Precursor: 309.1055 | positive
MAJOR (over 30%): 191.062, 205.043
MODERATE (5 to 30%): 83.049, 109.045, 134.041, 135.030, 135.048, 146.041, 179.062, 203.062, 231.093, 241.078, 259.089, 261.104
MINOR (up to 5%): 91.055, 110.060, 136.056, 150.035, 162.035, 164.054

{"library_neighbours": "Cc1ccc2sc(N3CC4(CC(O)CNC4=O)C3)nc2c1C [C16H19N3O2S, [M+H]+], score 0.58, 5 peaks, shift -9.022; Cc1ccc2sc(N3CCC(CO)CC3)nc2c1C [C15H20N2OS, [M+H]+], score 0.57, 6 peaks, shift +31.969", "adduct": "[M+H]+", "formula": "C15H14F2N2O3", "rdbe": "9", "groups": "amide, benzene ring, aryl fluoride", "smiles": "O=C(Nc1nc(-c2ccccc2F)co1)C1(F)CCOCC1", "name": "4-fluoro-N-[4-(2-fluorophenyl)-1,3-oxazol-2-yl]oxane-4-carboxamide", "instrument": "Bruker timsTOF Pro 2", "collision_energy": "40 eV", "ccs": "166.6"}
